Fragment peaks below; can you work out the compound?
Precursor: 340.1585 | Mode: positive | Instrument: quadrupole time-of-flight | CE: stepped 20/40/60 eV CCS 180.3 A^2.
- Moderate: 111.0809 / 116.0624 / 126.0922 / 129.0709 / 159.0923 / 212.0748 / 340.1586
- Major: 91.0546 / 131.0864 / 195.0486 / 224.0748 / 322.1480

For [M+H]+ the neutral molecule weighs 340.1585 - 1.0073 = 339.1512.
Elemental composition C17H25NO4S (+2.3 ppm, RDBE 6), picked from 42 formulas within 10 ppm.
Can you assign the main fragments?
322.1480 C17H24NO3S+, loss of water (H2O)
224.0748 C11H14NO2S+, loss of C6H12O2
212.0748 C10H14NO2S+, loss of C7H12O2
195.0486 C10H11O2S+, loss of C7H15NO2
131.0864 C10H11+, loss of C7H15NO4S
129.0709 C10H9+, loss of C7H17NO4S
116.0624 C9H8+, loss of C8H18NO4S
111.0809 C7H11O+, loss of C10H15NO3S
91.0546 C7H7+, loss of C10H19NO4S; benzyl/tropylium
Portions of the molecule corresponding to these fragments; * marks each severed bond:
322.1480 *CCC1(CNS(=O)(=O)c2ccc3c(c2)CCCC3)CCOC1
224.0748 *CNS(=O)(=O)c1ccc2c(c1)CCCC2
212.0748 *NS(=O)(=O)c1ccc2c(c1)CCCC2
195.0486 *S(=O)(=O)c1ccc2c(c1)CCCC2
Taken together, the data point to O=S(=O)(NCC1(CCO)CCOC1)c1ccc2c(c1)CCCC2 (C17H25NO4S).
Without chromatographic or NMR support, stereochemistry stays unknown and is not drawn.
